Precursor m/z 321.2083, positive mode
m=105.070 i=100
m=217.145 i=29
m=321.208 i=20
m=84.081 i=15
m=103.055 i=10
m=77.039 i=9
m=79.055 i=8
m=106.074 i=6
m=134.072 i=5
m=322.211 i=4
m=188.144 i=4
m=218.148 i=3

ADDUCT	[M+H]+
FORMULA	C20H24N4
FRAGMENTS	217.145 C12H17N4+, 105.070 C8H9+, 103.055 C8H7+, 84.081 C5H10N+, 77.039 C6H5+
DIAGNOSTIC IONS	84.081 = tetrahydropyridinium (piperidine type), 77.039 = phenyl
NAME	6-methyl-2-{[1-(1-phenylethyl)piperidin-4-yl]amino}pyridine-3-carbonitrile
SMILES	Cc1ccc(C#N)c(NC2CCN(C(C)c3ccccc3)CC2)n1
INSTRUMENT	Bruker timsTOF Pro 2
COLLISION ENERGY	stepped 20/40/60 eV
CCS	179.6
